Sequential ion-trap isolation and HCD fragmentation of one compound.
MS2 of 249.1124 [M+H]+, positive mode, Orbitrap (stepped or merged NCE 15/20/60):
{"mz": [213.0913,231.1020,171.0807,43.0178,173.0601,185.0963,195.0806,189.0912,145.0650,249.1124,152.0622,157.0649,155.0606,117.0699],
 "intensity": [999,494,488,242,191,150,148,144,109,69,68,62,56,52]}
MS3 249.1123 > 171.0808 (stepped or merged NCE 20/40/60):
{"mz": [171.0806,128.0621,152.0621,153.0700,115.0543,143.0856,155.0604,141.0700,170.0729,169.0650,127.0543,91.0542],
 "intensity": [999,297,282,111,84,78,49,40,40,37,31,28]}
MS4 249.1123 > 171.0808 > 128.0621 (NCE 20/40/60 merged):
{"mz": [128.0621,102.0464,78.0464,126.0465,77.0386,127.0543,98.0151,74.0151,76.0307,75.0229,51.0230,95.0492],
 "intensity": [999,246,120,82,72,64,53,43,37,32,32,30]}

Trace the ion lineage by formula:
C14H17O4+ -(C2H6O3)-> C12H11O+ -(C2H3O)-> C10H8+
formula	C14H16O4
smiles	CC(=O)CCCC1Cc2cccc(O)c2C(=O)O1
name	3-(4-Oxopentyl)-8-hydroxy-3,4-dihydro-1H-2-benzopyran-1-one
main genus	Penicillium
